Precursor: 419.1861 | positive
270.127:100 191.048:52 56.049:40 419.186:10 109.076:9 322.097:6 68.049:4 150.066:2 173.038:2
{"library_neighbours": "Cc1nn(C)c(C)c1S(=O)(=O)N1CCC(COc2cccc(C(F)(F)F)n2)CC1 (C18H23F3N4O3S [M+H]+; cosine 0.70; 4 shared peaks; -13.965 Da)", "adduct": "[M+H]+", "candidate_formulas": "C19H26N6O3S (+0.3 ppm), C23H27FO6 (-0.8 ppm), C26H26O5 (+1.9 ppm), C14H33Cl2N6O2P (+2.0 ppm); 71 CHNOPSFCl formulas within 5 ppm", "formula": "C19H26N6O3S", "fragments": "270.127 C12H20N3O2S+; 109.076 C6H9N2+; 68.049 C4H6N+; 56.049 C3H6N+", "smiles": "CCn1cc(S(=O)(=O)N2CCC(COc3ccc4nc(C)cn4n3)CC2)nc1C", "instrument": "Orbitrap ID-X, MSn scans merged into one pseudo-MS2", "collision_energy": "stepped or merged NCE 15/20/40/60"}
